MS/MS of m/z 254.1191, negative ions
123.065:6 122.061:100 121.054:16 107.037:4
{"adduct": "[M-H]-", "neutral_mass": "255.1259", "formula": "C16H17NO2", "precursor_ion": "C16H16NO2-", "fragments": "122.061 C7H8NO-, 121.054 C7H7NO-, 107.037 C6H5NO-", "smiles": "Cc1ccc(CC(=O)Nc2ccc(C)cc2O)cc1", "name": "N-(2-hydroxy-4-methylphenyl)-2-(4-methylphenyl)acetamide", "instrument": "Bruker timsTOF Pro 2", "collision_energy": "20/40/60 eV combined", "ccs": "167.6"}
